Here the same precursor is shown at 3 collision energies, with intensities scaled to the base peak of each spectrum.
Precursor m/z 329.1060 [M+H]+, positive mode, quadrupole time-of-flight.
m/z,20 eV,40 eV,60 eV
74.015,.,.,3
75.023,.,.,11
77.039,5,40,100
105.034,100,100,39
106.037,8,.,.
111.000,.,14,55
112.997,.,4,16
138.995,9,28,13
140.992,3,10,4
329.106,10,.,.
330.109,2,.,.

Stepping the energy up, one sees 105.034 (C7H5O+) lose its lead to 77.039 (C6H5+).
What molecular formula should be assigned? C18H17ClN2O2
Name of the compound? 1-benzoyl-4-(3-chlorobenzoyl)piperazine
Structure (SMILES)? O=C(c1ccccc1)N1CCN(C(=O)c2cccc(Cl)c2)CC1
